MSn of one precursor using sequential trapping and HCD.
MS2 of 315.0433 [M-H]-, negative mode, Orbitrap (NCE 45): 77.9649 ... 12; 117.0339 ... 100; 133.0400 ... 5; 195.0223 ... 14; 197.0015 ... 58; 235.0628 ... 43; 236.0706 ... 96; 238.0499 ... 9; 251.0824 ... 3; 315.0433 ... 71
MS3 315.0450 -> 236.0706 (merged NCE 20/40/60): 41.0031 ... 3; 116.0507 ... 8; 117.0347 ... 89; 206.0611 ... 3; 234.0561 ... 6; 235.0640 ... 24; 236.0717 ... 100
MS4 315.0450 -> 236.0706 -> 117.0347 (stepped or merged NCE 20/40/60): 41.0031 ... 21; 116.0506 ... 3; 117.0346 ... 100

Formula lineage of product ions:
C15H11N2O4S- -(HNO2S)-> C15H10NO2- -(C7H5NO)-> C8H5O-
- Empirical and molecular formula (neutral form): C15H12N2O4S
- SMILES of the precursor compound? NS(=O)(=O)c1ccc(Nc2cc(=O)oc3ccccc23)cc1
